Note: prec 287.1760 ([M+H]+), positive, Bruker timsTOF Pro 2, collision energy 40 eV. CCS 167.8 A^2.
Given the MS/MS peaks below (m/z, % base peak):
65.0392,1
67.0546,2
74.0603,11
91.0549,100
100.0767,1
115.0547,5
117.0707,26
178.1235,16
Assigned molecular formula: C17H22N2O2
Substance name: 2-benzyl-N-(cyclopent-3-en-1-yl)morpholine-4-carboxamide
Give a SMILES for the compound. O=C(NC1CC=CC1)N1CCOC(Cc2ccccc2)C1
